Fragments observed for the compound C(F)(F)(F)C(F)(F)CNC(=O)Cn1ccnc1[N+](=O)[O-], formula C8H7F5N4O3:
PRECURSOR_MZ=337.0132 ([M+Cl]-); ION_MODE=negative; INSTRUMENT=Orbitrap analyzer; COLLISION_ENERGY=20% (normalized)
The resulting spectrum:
strong (>30%): 45.9930 301.0356
medium (5-30%): 234.0289 254.0351
